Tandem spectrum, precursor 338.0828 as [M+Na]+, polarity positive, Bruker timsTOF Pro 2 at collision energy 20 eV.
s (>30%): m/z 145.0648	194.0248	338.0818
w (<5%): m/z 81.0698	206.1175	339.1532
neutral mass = 315.0929
formula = C17H17NO3S
groups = sulfonamide, benzene ring, furan
smiles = CC(NS(=O)(=O)Cc1ccccc1)c1cc2ccccc2o1
